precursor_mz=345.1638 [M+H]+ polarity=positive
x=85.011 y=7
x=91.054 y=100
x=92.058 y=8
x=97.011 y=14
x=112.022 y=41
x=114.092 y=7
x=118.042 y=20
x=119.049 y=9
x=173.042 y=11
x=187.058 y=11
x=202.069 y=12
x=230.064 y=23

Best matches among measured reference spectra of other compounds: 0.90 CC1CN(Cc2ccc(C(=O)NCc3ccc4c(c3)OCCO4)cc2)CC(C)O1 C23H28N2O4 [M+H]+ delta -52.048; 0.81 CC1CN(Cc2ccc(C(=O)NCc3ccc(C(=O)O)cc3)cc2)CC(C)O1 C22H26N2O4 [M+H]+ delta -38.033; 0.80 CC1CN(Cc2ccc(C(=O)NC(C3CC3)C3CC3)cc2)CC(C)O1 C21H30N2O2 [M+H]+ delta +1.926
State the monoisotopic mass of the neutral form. 344.1558
Give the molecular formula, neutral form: C19H24N2O2S
Which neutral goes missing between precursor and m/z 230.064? C6H13NO
Top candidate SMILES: O=C(NCc1ccsc1)c1ccc(CN2CCC(CO)CC2)cc1
Chemical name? 4-{[4-(hydroxymethyl)piperidin-1-yl]methyl}-N-[(thiophen-3-yl)methyl]benzamide
Instrument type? Bruker timsTOF Pro 2
Energy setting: 40 eV
Collision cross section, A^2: 196.3
